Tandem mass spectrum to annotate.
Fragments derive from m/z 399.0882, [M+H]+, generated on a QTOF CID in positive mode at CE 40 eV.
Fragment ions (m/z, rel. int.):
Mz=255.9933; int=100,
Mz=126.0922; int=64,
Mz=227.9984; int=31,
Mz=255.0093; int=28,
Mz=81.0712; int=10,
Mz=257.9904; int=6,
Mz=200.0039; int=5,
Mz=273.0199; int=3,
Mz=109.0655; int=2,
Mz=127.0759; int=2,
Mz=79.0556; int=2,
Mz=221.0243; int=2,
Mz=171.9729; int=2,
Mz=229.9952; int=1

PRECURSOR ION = C18H21Cl2N2O4+
FORMULA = C18H20Cl2N2O4
GROUPS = carboxylic acid, amide, lactam, benzene ring, aryl chloride
SMILES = O=C(O)C1CCC(NC(=O)C2CCN(c3cc(Cl)ccc3Cl)C2=O)CC1
NAME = 4-[1-(2,5-dichlorophenyl)-2-oxopyrrolidine-3-amido]cyclohexane-1-carboxylic acid
